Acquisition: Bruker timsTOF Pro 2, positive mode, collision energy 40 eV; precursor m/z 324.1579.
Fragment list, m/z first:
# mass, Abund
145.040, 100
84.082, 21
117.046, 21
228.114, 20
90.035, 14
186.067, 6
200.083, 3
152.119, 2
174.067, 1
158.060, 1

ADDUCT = [M+H]+
FORMULA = C16H17N7O
SMILES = O=C(c1ccccc1-n1cnnn1)N1CCCC1Cn1cccn1
